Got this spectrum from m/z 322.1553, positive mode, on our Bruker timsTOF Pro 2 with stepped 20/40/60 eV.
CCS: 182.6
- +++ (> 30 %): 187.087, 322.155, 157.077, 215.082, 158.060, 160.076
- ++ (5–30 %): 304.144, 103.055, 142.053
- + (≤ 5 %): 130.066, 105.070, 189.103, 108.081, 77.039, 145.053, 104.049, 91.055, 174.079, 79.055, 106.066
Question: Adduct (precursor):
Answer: [M+H]+
Question: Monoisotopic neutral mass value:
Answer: 321.1477
Question: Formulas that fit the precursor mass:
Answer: C19H19N3O2 (+0.9 ppm), C8H22ClF2N7O2 (-3.5 ppm), C14H20ClN7 (+3.6 ppm), C13H21F2N3O4 (-6.2 ppm), C14H25FNO4P (-7.8 ppm); 35 CHNOPSFCl formulas within 10 ppm
Question: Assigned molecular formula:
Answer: C19H19N3O2
Question: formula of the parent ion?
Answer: C19H20N3O2+
Question: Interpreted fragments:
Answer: 304.144 C19H18N3O+; 215.082 C12H11N2O2+; 187.087 C11H11N2O+; 158.060 C10H8NO+; 157.077 C10H9N2+
Question: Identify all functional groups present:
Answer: amide, benzene ring, pyrimidine
Question: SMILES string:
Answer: CCc1ccc2nc(CC(=O)Nc3ccc(C)cc3)[nH]c(=O)c2c1
